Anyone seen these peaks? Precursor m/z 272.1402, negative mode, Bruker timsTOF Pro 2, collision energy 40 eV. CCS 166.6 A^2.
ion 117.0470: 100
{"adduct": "[M-H]-", "candidate_formulas": "C15H19N3O2 (-0.9 ppm), C12H23ClF3N (+1.3 ppm), C10H20ClN7 (+2.2 ppm), C8H16FN9O (+4.7 ppm), C14H24ClNO2 (-7.6 ppm); 15 CHNOPSFCl formulas within 10 ppm", "formula": "C15H19N3O2", "precursor_ion": "C15H18N3O2-", "fragments": "117.0470 C7H5N2-", "smiles": "N#Cc1ccccc1NC(=O)CCN1CCCC(O)C1", "name": "N-(2-cyanophenyl)-3-(3-hydroxypiperidin-1-yl)propanamide"}
